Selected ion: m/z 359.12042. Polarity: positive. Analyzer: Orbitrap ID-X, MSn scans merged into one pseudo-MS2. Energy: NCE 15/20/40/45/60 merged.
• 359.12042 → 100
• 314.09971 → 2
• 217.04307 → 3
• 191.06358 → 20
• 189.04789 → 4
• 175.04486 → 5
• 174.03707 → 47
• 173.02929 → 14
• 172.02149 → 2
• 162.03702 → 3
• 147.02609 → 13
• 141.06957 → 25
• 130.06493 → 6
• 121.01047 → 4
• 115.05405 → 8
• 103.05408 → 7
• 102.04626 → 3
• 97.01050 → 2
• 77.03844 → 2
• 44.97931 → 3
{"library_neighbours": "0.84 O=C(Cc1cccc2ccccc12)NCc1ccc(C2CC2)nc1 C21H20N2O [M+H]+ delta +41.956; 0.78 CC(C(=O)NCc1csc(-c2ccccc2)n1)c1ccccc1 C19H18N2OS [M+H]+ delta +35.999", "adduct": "[M+H]+", "formula": "C22H18N2OS", "smiles": "O=C(Cc1cccc2ccccc12)NCc1cncc(-c2ccsc2)c1"}
